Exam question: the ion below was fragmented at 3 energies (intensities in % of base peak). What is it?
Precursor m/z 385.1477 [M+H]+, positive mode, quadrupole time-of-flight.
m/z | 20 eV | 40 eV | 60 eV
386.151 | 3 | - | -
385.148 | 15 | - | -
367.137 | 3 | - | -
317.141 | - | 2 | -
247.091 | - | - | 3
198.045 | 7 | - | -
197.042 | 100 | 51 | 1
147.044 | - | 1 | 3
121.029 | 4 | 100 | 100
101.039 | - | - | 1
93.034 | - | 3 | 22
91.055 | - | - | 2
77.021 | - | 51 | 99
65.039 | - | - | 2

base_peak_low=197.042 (C10H7F2O2+); base_peak_high=121.029 (C7H5O2+)
Annotated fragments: 197.042 C10H7F2O2+; 121.029 C7H5O2+; 77.021 C3H3F2+. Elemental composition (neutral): C20H18F2N4O2. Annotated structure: CCc1n[nH]c(-c2ccccc2NC(=O)c2ccc(OC3CC3(F)F)cc2)n1.
